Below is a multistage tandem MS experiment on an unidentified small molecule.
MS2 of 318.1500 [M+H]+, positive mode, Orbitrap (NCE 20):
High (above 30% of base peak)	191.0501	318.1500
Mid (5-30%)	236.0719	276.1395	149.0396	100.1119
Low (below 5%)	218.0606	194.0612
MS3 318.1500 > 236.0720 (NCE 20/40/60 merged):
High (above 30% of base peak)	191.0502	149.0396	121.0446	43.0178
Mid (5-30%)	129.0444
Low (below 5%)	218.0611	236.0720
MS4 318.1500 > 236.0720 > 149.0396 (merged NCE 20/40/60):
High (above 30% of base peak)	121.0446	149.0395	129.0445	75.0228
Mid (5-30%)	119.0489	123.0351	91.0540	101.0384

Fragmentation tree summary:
C18H21FNO3+ -(C6H10)-> C12H11FNO3+ -(C3H5NO2)-> C9H6FO+
1. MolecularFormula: C18H20FNO3
2. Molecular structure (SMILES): CC(=O)C1=C(O)C(=O)N(C2CCCCC2)C1c1ccc(F)cc1
3. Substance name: 4-acetyl-1-cyclohexyl-5-(4-fluorophenyl)-3-hydroxy-1,5-dihydro-2H-pyrrol-2-one
